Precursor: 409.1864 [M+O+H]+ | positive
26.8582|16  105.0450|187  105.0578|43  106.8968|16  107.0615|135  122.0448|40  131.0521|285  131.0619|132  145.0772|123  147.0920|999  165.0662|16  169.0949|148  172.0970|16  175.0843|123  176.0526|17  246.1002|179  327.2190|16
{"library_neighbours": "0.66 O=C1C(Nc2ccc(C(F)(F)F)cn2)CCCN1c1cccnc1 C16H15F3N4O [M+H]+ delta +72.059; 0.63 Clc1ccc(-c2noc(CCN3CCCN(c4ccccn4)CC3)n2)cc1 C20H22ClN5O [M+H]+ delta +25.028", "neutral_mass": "392.1848", "formula": "C22H24N4O3", "fragments": "147.0920 C9H11N2+, 145.0772 C9H9N2+, 131.0619 C8H7N2+, 131.0521 C9H7O+, 107.0615 C6H7N2+, 105.0578 C7H7N+, 105.0450 C6H5N2+", "smiles": "CN(C)Cc1c(C(=O)NC2CCCN(c3cccnc3)C2=O)oc2ccccc12", "instrument": "Bruker timsTOF Pro 2", "collision_energy": "60 eV", "ccs": "204.0"}
